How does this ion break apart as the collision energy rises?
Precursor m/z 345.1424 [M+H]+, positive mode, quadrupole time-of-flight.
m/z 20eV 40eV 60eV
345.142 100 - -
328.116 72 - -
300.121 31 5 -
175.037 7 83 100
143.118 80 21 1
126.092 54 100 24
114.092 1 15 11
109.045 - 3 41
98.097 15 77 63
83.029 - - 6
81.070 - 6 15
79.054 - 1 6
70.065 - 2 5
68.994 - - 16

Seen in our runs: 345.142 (C16H20F3N2O3+) tops the low-energy scan, 175.037 (C8H6F3O+) tops the high-energy scan.
Question: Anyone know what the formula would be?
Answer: C16H19F3N2O3
Question: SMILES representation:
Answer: CC1CCC(C(N)=O)CN1C(=O)Cc1ccc(OC(F)(F)F)cc1
